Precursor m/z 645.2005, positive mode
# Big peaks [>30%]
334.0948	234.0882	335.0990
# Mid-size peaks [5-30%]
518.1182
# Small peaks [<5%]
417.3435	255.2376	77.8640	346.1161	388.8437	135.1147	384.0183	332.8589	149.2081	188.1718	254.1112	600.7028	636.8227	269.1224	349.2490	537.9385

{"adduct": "[2M+Na]+", "formula": "C12H17N5O3S", "smiles": "CNC(=O)NCC(=O)N1CCCC1C(=O)Nc1nccs1", "instrument": "Bruker timsTOF Pro 2", "collision_energy": "20/40/60 eV combined", "ccs": "284.0"}
